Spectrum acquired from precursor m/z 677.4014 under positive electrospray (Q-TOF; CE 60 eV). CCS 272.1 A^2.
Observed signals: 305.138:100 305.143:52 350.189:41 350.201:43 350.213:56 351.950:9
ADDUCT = [2M+Na]+
FORMULA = C18H25N5O
FRAGMENTS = 305.138 C16H18N4NaO+
SMILES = Cc1ccc(C(CNC(=O)c2cnc(N(C)C)cn2)N(C)C)cc1
